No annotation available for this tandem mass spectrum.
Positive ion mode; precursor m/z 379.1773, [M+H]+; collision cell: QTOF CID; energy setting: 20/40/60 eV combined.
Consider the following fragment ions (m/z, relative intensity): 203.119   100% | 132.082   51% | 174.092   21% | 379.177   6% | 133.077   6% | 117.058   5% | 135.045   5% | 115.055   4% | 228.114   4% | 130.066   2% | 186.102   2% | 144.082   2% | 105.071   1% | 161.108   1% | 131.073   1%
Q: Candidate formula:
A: C21H22N4O3
Q: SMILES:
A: COc1ccc(-c2nc(CN3CCc4c(cccc4NC(C)=O)C3)no2)cc1
